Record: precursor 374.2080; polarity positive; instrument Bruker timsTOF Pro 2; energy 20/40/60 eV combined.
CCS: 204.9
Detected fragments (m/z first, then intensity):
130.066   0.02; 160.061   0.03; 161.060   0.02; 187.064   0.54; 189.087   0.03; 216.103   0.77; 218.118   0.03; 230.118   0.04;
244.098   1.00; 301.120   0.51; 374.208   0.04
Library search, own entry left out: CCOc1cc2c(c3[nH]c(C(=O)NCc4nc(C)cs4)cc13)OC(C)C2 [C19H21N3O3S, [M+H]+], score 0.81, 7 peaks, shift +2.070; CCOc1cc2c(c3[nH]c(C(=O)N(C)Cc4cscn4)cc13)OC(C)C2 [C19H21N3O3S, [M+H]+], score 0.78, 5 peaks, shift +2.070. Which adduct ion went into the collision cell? [M+H]+. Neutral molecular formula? C20H27N3O4. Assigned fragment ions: 244.098 C14H14NO3+, 216.103 C13H14NO2+, 187.064 C11H9NO2+. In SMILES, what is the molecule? CCOc1cc2c(c3[nH]c(C(=O)NCC(=O)NC(C)(C)C)cc13)OC(C)C2.
